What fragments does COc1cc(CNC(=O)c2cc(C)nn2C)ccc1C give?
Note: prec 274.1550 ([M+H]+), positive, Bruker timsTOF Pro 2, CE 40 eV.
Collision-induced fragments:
77.0388=8 | 79.0548=9 | 91.0546=9 | 97.0764=36 | 103.0546=12 | 105.0704=23 | 120.0575=18 | 123.0558=10
135.0811=100 | 138.0667=3 | 140.0825=8
CCS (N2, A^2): 175.3
